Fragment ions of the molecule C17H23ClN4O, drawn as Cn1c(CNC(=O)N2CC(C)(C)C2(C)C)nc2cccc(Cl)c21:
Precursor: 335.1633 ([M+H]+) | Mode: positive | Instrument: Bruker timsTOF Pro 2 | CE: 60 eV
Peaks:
116.0496 (6, C8H6N+), 126.0111 (3), 137.0030 (3), 143.0609 (7, C9H7N2+), 144.0684 (6, C9H8N2+), 163.0064 (3, C8H4ClN2+), 164.0138 (3), 179.0375 (100, C9H8ClN2+)
Ion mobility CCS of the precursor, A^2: 183.7
